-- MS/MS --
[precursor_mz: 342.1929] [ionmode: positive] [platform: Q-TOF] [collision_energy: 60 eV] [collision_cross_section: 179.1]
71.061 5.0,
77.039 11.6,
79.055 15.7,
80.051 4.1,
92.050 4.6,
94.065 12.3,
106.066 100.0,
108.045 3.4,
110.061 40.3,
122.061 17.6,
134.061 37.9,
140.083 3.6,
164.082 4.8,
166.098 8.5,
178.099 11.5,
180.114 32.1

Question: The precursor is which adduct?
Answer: [M+H]+
Question: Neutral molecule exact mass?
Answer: 341.1852
Question: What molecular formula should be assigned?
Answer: C18H23N5O2
Question: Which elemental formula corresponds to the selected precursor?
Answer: C18H24N5O2+
Question: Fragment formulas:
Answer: 180.114 C9H14N3O+, 178.099 C9H12N3O+, 134.061 C8H8NO+, 122.061 C7H8NO+, 110.061 C6H8NO+, 106.066 C7H8N+, 94.065 C6H8N+, 77.039 C6H5+
Question: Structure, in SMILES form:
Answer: Cc1ccncc1CC(=O)N1CCC(c2cc(O)nc(N(C)C)n2)C1
Question: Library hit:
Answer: 1-{3-[2-(dimethylamino)-6-hydroxypyrimidin-4-yl]pyrrolidin-1-yl}-2-(4-methylpyridin-3-yl)ethan-1-one
